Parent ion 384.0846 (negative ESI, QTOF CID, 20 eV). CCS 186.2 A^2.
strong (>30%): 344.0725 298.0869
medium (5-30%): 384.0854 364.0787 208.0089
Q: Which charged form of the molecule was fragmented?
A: [M-H]-
Q: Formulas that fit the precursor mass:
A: C16H15ClF3N5O (+0.4 ppm), C10H16F5N3O7 (+2.7 ppm), C14H17FN5O5P (-8.5 ppm); 149 CHNOPSFCl formulas within 10 ppm
Q: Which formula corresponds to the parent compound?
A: C16H15ClF3N5O
Q: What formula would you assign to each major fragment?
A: 364.0787 C16H13ClF2N5O-, 344.0725 C16H12ClFN5O-, 298.0869 C15H13ClN5-
Q: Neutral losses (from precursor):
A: FH (hydrogen fluoride) to 364.0787
Q: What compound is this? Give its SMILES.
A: CCn1nc(C)cc1C(=O)Nc1nc2c(Cl)cccc2n1CC(F)(F)F
